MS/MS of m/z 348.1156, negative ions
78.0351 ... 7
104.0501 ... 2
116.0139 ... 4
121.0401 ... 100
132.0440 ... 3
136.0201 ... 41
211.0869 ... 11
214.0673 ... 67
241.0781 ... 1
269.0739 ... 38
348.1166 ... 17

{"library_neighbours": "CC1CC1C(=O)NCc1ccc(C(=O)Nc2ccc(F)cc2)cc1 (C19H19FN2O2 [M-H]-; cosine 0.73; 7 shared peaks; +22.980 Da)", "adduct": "[M-H]-", "neutral_mass": "349.1227", "candidate_formulas": "C11H18F2N7O2P (+0.3 ppm), C20H16FN3O2 (+0.6 ppm), C10H22F3N5OS2 (+3.1 ppm), C9H22Cl2FN7O2 (+9.4 ppm); 78 CHNOPSFCl formulas within 10 ppm", "formula": "C20H16FN3O2", "fragments": "269.0739 C15H10FN2O2-, 214.0673 C13H9FNO-, 211.0869 C13H11N2O-, 136.0201 C7H3FNO-, 121.0401 C6H5N2O-", "smiles": "O=C(NCc1ccc(C(=O)Nc2ccc(F)cc2)cc1)c1ccncc1", "instrument": "Bruker timsTOF Pro 2", "collision_energy": "40 eV", "ccs": "194.5"}
